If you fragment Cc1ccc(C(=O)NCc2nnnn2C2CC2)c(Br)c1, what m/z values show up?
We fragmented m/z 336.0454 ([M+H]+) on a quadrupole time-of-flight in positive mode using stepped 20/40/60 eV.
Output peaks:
Peak m/z	height
89.0386	13
90.0464	32
168.9653	25
196.9600	100
336.0443	3
